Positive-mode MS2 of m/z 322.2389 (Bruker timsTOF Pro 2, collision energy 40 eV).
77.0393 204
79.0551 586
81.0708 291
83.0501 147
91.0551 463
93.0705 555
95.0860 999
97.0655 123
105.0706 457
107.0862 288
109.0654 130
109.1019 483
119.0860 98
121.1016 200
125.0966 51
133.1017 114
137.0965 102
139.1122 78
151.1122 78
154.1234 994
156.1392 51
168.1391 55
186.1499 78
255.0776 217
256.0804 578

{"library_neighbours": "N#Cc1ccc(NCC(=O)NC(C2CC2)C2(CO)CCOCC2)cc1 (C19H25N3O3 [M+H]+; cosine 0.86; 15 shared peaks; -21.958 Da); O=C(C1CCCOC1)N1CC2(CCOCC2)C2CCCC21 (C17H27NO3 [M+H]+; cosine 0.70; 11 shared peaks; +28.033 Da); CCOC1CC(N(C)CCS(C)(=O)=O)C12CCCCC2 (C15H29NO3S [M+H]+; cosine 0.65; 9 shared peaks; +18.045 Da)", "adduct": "[M+H]+", "candidate_formulas": "C12H31N7OS (+1.7 ppm), C19H31NO3 (+3.8 ppm), C17H33F2NS (+4.5 ppm), C14H32ClN5O (+6.5 ppm), C14H29F2N5O (-7.5 ppm); 11 CHNOPSFCl formulas within 10 ppm", "formula": "C19H31NO3", "fragments": "154.1234 C9H16NO+, 109.1019 C8H13+, 105.0706 C8H9+, 95.0860 C7H11+, 93.0705 C7H9+, 91.0551 C7H7+, 81.0708 C6H9+, 79.0551 C6H7+", "groups": "amide; alcohol", "name": "2-{bicyclo[2.2.1]heptan-2-yl}-N-{cyclopropyl[4-(hydroxymethyl)oxan-4-yl]methyl}acetamide", "smiles": "O=C(CC1CC2CCC1C2)NC(C1CC1)C1(CO)CCOCC1"}
